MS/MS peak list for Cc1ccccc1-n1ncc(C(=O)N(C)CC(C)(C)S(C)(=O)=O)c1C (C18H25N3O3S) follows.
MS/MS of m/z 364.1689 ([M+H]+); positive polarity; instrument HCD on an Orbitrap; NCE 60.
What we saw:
[55.054,8%] "C4H7+"
[84.081,6%] "C5H10N+"
[86.096,9%] "C5H12N+"
[130.065,10%]
[132.081,21%]
[144.081,6%]
[157.076,7%] "C10H9N2+"
[171.092,8%] "C11H11N2+"
[172.099,8%] "C11H12N2+"
[199.086,100%] "C12H11N2O+"
[199.122,6%]
[214.097,6%] "C12H12N3O+"
